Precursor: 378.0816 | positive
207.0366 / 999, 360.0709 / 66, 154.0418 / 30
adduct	[M+H]+
neutral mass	377.0743
candidate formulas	C9H16ClF3N7O2P (-0.1 ppm), C18H14ClF2N3O2 (+0.2 ppm), C14H12F5N5S (+2.6 ppm), C14H15N7O2S2 (+3.9 ppm); 74 CHNOPSFCl formulas within 5 ppm
formula	C18H14ClF2N3O2
fragments	360.0709 C18H13ClF2N3O+, 207.0366 C10H5F2N2O+, 154.0418 C8H9ClN+
neutral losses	H2O (water) to 360.0709
smiles	c1ccc(C(O)CNC(=O)c2cn[nH]c2-c2c(F)cccc2F)cc1Cl
instrument	Orbitrap ID-X
collision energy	NCE 20%
